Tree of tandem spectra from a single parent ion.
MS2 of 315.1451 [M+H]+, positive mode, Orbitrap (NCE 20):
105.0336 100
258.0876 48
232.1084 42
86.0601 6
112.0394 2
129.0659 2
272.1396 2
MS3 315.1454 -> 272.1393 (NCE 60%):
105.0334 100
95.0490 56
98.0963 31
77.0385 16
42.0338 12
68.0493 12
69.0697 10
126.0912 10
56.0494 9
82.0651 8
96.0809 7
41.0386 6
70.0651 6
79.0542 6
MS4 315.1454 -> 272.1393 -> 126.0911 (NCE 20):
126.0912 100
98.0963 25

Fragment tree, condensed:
C16H19N4O3+ -(CHNO)-> C15H18N3O2+ -(C8H6N2O)-> C7H12NO+
Predicted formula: C16H18N4O3
Chemical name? N-cyclopropyl-2-(5-phenyl-1,2,4-oxadiazol-3-yl)morpholine-4-carboxamide
Give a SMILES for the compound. O=C(NC1CC1)N1CCOC(c2noc(-c3ccccc3)n2)C1
